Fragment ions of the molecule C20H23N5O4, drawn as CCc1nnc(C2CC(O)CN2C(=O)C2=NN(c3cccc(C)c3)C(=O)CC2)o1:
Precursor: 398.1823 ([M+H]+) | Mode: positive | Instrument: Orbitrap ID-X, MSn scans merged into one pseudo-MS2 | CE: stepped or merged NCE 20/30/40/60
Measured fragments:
51.023 | 19 C4H3+
68.049 | 33 C4H6N+
77.039 | 19 C6H5+
79.054 | 62 C6H7+
91.054 | 13 C7H7+
95.049 | 25
106.065 | 99 C7H8N+
107.049 | 23
134.060 | 9 C8H8NO+
147.068 | 23 C9H9NO+
182.092 | 7 C8H12N3O2+
187.087 | 38 C11H11N2O+
215.082 | 46 C12H11N2O2+
233.092 | 100
300.134 | 39 C16H18N3O3+
398.182 | 13 C20H24N5O4+
